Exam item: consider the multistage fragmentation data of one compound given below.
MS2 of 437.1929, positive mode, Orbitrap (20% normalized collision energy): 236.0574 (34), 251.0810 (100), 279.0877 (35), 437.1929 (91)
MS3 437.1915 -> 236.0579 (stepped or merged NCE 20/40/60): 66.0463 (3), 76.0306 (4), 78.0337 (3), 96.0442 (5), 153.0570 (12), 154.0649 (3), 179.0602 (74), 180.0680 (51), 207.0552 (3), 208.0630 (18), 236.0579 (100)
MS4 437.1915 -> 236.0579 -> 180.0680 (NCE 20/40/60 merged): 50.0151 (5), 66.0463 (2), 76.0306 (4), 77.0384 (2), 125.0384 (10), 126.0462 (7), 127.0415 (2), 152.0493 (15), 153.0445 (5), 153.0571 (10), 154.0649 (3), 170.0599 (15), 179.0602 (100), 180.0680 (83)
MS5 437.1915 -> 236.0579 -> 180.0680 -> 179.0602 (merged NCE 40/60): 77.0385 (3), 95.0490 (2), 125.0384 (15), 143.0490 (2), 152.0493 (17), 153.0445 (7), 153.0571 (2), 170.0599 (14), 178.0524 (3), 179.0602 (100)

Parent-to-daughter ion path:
C22H25N6O4+ -(C10H19NO3)-> C12H6N5O+
How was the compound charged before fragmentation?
[M+H]+
Top-ranked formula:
C22H24N6O4
Suggested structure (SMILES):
CCOC(=O)N1CCN(C(=O)c2nnn(-c3ccccc3OC)c2-c2ccccn2)CC1
